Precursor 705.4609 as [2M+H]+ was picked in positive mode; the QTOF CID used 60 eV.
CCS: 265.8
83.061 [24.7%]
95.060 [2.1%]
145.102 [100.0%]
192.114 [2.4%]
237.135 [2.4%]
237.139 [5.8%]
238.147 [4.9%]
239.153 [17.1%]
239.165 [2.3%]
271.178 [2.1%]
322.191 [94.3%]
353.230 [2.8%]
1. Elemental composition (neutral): C21H28N4O
2. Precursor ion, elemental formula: C42H57N8O2+
3. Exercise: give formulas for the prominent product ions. 322.191 C20H24N3O+; 239.153 C16H19N2+; 237.139 C16H17N2+; 145.102 C11H13+; 83.061 C4H7N2+
4. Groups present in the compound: lactam; secondary amine; benzene ring; imidazole
5. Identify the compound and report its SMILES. CN1C(=O)CCC(NCc2ccc3c(c2)CCCC3)C1c1nccn1C
